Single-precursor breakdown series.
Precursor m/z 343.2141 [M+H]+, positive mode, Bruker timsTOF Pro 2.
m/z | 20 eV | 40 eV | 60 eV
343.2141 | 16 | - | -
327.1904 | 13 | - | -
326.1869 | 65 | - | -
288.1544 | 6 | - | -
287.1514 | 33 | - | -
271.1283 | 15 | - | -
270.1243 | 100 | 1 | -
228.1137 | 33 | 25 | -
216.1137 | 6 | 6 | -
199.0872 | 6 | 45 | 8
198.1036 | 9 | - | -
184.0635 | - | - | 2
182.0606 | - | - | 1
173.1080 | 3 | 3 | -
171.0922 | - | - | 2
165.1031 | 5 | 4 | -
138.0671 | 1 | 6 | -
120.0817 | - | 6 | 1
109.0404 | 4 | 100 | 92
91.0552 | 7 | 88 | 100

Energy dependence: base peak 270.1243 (C15H16N3O2+) at low CE -> 91.0552 (C7H7+) at high CE.
fragments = 326.1869 C19H24N3O2+, 287.1514 C15H19N4O2+, 270.1243 C15H16N3O2+, 228.1137 C13H14N3O+, 199.0872 C12H11N2O+, 109.0404 C5H5N2O+, 91.0552 C7H7+
formula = C19H26N4O2
smiles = c1(C(=O)N(CCC(N)=O)Cc2ccccc2)cc(C)n(C(C)(C)C)n1
name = 3-[N-benzyl-1-(1-tert-butyl-5-methyl-1H-pyrazol-3-yl)formamido]propanamide
